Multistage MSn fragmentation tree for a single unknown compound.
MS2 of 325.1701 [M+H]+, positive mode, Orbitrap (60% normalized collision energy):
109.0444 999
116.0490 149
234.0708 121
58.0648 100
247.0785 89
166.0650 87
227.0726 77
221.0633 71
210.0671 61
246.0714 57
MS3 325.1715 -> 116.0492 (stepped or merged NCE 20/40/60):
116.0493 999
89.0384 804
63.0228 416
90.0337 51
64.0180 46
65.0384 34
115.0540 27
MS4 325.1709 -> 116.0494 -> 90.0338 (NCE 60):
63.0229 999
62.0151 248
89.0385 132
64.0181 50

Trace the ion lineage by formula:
C20H22FN2O+ -(C12H16FNO)-> C8H6N+ -(C2H2)-> C6H4N+
FORMULA: C20H21FN2O
NAME: Escitalopram
SMILES: CN(C)CCCC1(c2ccc(F)cc2)OCc2cc(C#N)ccc21
